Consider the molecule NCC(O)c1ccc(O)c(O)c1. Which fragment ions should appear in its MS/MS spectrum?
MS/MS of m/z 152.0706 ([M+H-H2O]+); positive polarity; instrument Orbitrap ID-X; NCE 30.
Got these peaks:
above 30% of base peak at m/z 107.049.
5-30% at m/z 135.044, 134.060, 106.065, 79.054, 152.071, 109.028.
below 5% at m/z 44.049, 80.049, 95.049, 55.054, 81.033.
